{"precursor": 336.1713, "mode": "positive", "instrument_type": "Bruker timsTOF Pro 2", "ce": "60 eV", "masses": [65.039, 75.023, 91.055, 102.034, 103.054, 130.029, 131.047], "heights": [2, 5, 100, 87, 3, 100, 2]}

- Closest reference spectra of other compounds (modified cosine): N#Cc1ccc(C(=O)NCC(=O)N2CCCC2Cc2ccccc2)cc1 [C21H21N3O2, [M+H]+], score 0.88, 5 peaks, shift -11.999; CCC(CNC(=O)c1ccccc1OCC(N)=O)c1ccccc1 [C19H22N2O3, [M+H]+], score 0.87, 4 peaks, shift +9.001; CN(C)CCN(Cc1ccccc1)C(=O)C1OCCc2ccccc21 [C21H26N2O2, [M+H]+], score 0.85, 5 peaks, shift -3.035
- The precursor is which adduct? [M+H]+
- Calc. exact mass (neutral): 335.1634
- Formula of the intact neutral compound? C20H21N3O2
- Any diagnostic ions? 91.055 = benzyl/tropylium
- Resolved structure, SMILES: CC(CCc1ccccc1)NC(=O)CNC(=O)c1ccc(C#N)cc1
